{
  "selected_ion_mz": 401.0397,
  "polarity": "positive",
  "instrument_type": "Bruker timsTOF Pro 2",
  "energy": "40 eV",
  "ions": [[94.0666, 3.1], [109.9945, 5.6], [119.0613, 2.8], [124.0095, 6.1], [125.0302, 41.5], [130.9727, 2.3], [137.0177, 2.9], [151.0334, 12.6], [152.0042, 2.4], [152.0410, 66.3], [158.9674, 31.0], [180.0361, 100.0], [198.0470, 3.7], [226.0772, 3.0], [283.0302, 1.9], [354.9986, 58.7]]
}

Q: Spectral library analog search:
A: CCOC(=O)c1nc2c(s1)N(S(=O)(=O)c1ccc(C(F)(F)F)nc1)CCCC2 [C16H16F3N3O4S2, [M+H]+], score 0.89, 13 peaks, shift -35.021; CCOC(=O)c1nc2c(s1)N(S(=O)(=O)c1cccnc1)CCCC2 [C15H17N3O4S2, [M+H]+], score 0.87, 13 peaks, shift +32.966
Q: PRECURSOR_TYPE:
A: [M+H]+
Q: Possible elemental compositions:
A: C16H15Cl2FN4OS (-0.9 ppm), C16H17ClN2O4S2 (+1.5 ppm), C11H11F3N4O7S (+5.9 ppm); 263 CHNOPSFCl formulas within 10 ppm
Q: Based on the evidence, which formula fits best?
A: C16H17ClN2O4S2
Q: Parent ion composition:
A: C16H18ClN2O4S2+
Q: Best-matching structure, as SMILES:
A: CCOC(=O)c1nc2c(s1)N(S(=O)(=O)c1cccc(Cl)c1)CCCC2
